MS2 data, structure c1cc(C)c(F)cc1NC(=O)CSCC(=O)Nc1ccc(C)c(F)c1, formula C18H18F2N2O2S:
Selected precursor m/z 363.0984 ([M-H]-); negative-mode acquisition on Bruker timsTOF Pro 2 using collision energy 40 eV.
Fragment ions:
ABUNDANT: [124.057 [C7H7FN-] 162.036 163.044 176.017 [C9H6NOS-] 178.067 196.024 [C9H7FNOS-]]
LESS ABUNDANT: [168.029 [C8H7FNS-] 176.053]
Ion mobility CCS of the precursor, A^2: 190.2
